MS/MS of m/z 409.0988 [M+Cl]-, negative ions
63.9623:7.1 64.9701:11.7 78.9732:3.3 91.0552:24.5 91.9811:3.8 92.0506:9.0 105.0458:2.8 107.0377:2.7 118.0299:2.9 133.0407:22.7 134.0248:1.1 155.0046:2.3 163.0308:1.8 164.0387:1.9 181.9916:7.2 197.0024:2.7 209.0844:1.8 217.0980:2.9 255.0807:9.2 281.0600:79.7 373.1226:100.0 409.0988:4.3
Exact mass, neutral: 374.1300. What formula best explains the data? C19H22N2O4S. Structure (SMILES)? O=C(Cc1ccccc1)Nc1ccc(S(=O)(=O)NCC2CCCO2)cc1. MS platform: Orbitrap ID-X, MSn scans merged into one pseudo-MS2. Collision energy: merged NCE 15/20/40/60.
